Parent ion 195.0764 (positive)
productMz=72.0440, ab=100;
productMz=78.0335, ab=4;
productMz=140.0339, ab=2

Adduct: [M+H]+. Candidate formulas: C9H10N2O3 (-0.1 ppm), C7H12F2N2S (+1.0 ppm). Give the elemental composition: C9H10N2O3. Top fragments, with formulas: 78.0335 C5H4N+, 72.0440 C3H6NO+. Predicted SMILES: CN(C)C(=O)c1ccc(C(=O)O)nc1. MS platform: Orbitrap ID-X. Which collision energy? NCE 60.
